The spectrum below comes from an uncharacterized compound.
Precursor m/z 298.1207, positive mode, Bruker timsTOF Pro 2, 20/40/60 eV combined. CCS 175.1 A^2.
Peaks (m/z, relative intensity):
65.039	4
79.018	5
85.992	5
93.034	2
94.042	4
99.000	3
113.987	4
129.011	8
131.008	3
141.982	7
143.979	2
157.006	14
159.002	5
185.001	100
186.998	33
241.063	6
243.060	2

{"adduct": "[M+H]+", "formula": "C15H20ClNO3", "smiles": "O=C(NC1CC1)c1cc(Cl)c(OCC(C)C)c(OC)c1"}
